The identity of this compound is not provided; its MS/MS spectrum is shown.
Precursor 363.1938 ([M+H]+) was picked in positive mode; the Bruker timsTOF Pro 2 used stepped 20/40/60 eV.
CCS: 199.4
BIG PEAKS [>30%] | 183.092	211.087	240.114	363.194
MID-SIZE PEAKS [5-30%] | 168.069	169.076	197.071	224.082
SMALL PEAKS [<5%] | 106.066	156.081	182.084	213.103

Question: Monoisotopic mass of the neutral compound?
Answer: 362.1855
Question: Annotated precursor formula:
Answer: C20H23N6O+
Question: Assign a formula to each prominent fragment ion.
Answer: 240.114 C14H14N3O+; 224.082 C13H10N3O+; 211.087 C13H11N2O+; 197.071 C12H9N2O+; 183.092 C12H11N2+
Question: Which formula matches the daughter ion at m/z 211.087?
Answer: C13H11N2O+
Question: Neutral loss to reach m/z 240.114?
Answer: C6H9N3
Question: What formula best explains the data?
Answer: C20H22N6O
Question: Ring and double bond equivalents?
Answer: 13
Question: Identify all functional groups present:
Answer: amide, aniline nitrogen, benzene ring, pyridine
Question: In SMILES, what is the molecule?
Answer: Cc1nc(C)n(C2CN(C(=O)c3ccc(N(C)c4ccccc4)nc3)C2)n1
